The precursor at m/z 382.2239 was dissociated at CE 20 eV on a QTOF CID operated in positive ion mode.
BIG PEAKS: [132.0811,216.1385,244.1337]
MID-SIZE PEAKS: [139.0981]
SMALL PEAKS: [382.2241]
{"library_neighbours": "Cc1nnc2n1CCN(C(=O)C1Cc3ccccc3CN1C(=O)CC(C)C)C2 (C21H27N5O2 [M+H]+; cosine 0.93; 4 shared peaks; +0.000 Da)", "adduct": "[M+H]+", "neutral_mass": "381.2165", "formula": "C21H27N5O2", "smiles": "Cc1nnc(NC(=O)C2Cc3ccccc3CN2C(=O)CC(C)C)n1C1CC1"}
